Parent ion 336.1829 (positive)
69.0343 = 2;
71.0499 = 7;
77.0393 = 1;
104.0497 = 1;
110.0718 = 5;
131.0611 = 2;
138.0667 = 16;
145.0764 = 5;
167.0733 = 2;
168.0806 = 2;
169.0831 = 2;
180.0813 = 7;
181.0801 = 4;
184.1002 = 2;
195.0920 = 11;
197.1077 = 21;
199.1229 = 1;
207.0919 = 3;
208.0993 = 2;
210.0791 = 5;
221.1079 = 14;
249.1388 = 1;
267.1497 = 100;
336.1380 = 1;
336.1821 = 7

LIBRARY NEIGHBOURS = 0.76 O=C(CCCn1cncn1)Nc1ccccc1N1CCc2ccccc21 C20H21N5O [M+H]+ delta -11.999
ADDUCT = [M+H]+
CANDIDATE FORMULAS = C13H26ClF4N3 (+1.4 ppm), C19H21N5O (+3.0 ppm), C11H25F4N5S (-3.2 ppm), C19H29NS2 (+4.4 ppm), C16H25N5OS (-7.0 ppm); 25 CHNOPSFCl formulas within 10 ppm
FORMULA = C19H21N5O
SMILES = CN(c1ccccc1)c1ccccc1NC(=O)CCCn1cncn1
INSTRUMENT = Bruker timsTOF Pro 2
COLLISION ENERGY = stepped 20/40/60 eV
